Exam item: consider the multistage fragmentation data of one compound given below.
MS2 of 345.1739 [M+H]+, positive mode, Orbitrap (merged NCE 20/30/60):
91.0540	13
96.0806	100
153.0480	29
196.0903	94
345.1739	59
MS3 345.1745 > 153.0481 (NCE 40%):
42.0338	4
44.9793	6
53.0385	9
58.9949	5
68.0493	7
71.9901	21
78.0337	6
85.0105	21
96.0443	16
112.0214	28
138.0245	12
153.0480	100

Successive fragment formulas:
C18H25N4OS+ -(C11H16N2O)-> C7H9N2S+
Q: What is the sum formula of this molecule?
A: C18H24N4OS
Q: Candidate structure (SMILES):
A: Cc1nnc(C2CCN(CC(=O)Nc3ccc(C)c(C)c3)CC2)s1
